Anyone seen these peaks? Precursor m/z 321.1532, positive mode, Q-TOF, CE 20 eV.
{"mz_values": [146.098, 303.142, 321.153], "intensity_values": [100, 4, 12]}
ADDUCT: [M+H]+
FORMULA: C16H18F2N4O
FRAGMENTS: 303.142 C16H17F2N4+
SMILES: O=C(Nc1ccn(CC(F)F)n1)C1CCCN1c1ccccc1
